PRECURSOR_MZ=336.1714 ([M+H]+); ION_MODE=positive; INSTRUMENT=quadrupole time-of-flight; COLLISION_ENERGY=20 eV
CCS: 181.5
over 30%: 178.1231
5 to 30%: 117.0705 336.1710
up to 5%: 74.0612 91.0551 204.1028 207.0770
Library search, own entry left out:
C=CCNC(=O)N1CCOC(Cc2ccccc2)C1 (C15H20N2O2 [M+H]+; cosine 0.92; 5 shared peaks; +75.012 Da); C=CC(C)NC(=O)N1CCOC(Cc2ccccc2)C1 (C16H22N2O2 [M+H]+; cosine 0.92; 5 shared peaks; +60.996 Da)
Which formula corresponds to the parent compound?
C20H21N3O2
Annotate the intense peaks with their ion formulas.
178.1231 C11H16NO+, 117.0705 C9H9+
What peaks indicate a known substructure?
91.0551 = benzyl/tropylium
Suggested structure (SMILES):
N#Cc1cccc(CNC(=O)N2CCOC(Cc3ccccc3)C2)c1
